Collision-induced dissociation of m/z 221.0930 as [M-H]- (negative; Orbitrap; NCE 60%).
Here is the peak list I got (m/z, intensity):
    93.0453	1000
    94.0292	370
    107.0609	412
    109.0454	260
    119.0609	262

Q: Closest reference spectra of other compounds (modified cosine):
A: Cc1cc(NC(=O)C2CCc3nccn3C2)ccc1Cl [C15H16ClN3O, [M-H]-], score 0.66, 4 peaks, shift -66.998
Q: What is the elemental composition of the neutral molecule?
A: C11H14N2O3
Q: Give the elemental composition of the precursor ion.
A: C11H13N2O3-
Q: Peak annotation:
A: 107.0609 C6H7N2-; 94.0292 C5H4NO-; 93.0453 C5H5N2-
Q: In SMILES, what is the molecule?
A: O=C(O)c1ccnc(N2CCCC2CO)c1
